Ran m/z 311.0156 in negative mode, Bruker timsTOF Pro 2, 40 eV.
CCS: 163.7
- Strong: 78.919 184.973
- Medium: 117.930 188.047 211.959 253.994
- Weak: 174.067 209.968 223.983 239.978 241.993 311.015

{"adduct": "[M-H]-", "diagnostic_ions": "78.919 = bromide", "formula": "C11H13BrN4O2", "rdbe": "7", "groups": "amide; lactam; pyrazole; aryl bromide", "smiles": "CN1CN(C(=O)c2[nH]nc(C3CC3)c2Br)CC1=O"}
